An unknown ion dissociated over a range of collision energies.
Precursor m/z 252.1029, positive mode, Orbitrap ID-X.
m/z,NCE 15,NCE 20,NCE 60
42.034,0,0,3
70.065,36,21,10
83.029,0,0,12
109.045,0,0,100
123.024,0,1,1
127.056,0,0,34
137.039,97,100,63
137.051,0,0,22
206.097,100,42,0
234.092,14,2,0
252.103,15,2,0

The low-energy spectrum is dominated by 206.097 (C12H13FNO+), the high-energy spectrum by 109.045 (C7H6F+).
Q: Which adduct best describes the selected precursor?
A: [M+H]+
Q: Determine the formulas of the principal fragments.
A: 234.092 C13H13FNO2+; 206.097 C12H13FNO+; 137.039 C8H6FO+; 109.045 C7H6F+; 70.065 C4H8N+
Q: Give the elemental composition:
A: C13H14FNO3
Q: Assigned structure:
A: Cc1cc(F)cc(C(=O)NC2(C(=O)O)CCC2)c1
